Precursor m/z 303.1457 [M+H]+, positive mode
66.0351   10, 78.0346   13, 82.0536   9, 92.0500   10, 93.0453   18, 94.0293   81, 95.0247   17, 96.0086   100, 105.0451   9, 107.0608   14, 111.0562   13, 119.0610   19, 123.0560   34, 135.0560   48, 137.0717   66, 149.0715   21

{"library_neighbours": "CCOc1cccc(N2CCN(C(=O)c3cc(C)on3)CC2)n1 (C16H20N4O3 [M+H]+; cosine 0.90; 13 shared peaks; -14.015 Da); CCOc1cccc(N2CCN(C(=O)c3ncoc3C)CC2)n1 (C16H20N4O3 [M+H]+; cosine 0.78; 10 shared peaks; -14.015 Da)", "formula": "C15H18N4O3", "fragments": "149.0715 C8H9N2O+; 137.0717 C7H9N2O+; 135.0560 C7H7N2O+; 123.0560 C6H7N2O+; 119.0610 C7H7N2+; 96.0086 C4H2NO2+; 94.0293 C5H4NO+; 93.0453 C5H5N2+", "rdbe": "9", "groups": "amide, pyridine, piperazine", "smiles": "CCOc1cccc(N2CCN(C(=O)c3ccon3)CC2)n1", "name": "1-(6-ethoxypyridin-2-yl)-4-(1,2-oxazole-3-carbonyl)piperazine", "instrument": "Bruker timsTOF Pro 2", "collision_energy": "60 eV", "ccs": "168.2"}
